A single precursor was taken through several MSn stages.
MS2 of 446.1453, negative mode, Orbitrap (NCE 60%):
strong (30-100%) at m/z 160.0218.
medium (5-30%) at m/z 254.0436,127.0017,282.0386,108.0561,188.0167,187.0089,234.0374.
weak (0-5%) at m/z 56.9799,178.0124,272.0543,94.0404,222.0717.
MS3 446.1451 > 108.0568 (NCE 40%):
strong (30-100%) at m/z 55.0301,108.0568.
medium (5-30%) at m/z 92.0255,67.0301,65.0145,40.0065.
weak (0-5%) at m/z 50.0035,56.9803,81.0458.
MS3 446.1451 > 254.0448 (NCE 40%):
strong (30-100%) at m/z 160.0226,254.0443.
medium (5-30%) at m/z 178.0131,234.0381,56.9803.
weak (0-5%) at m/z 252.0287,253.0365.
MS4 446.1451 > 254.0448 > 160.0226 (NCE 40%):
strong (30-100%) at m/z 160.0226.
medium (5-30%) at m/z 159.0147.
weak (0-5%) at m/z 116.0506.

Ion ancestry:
C24H21FN5OS- -(C19H15FN2OS)-> C5H6N3-
C24H21FN5OS- -(C9H12N4O)-> C15H9FNS- -(C6H3F)-> C9H6NS-
{"adduct": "[M-H]-", "formula": "C24H22FN5OS", "smiles": "O=C(Cc1c(Sc2cccc(F)c2)[nH]c2ccccc12)N1CCN(c2ncccn2)CC1", "name": "2-{2-[(3-FLUOROPHENYL)SULFANYL]-1H-INDOL-3-YL}-1-[4-(PYRIMIDIN-2-YL)PIPERAZIN-1-YL]ETHAN-1-ONE"}
